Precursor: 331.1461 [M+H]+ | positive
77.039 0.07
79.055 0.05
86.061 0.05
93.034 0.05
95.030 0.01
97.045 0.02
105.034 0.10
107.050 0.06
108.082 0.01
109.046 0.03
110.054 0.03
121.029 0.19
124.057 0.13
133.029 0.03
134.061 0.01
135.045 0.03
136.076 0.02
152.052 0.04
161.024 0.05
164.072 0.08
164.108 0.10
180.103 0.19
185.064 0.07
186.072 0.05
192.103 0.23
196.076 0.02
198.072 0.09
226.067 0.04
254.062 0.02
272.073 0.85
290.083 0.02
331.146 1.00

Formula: C18H19FN2O3
Fragments: 272.073 C15H11FNO3+, 198.072 C13H9FN+, 124.057 C7H7FN+
Diagnostic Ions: 109.046 = fluorobenzyl
Rdbe: 10
Smiles: CCN(C)C(=O)c1cccc(OCC(=O)Nc2cccc(F)c2)c1
Instrument: Bruker timsTOF Pro 2
Collision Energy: stepped 20/40/60 eV
Ccs: 176.5
